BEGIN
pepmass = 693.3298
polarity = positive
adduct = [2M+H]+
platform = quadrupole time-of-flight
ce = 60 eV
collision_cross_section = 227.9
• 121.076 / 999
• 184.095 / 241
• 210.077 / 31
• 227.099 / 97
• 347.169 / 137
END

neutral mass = 346.1617
formula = C15H21F3N4O2
precursor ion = C30H43F6N8O4+
fragments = 347.169 C15H22F3N4O2+, 227.099 C11H13F2N2O+, 121.076 C7H9N2+
smiles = O=C(NC1CCCc2cn[nH]c21)N1CCCC(O)(C(F)(F)F)CC1
